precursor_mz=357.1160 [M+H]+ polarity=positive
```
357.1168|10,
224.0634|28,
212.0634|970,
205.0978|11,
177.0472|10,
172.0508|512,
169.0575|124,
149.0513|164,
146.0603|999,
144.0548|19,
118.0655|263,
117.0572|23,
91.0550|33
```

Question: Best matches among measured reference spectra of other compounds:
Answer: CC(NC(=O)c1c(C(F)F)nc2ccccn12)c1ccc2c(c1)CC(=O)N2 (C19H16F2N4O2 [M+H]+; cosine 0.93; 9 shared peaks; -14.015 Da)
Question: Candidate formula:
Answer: C18H14F2N4O2
Question: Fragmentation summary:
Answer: 212.0634 C9H8F2N3O+, 172.0508 C9H6N3O+, 146.0603 C9H8NO+
Question: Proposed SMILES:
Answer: O=C1Cc2cc(CNC(=O)c3c(C(F)F)nc4ccccn34)ccc2N1
Question: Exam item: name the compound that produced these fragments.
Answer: 2-(difluoromethyl)-N-[(2-oxo-2,3-dihydro-1H-indol-5-yl)methyl]imidazo[1,2-a]pyridine-3-carboxamide
Question: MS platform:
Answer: Bruker timsTOF Pro 2
Question: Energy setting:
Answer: 40 eV
Question: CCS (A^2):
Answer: 187.2
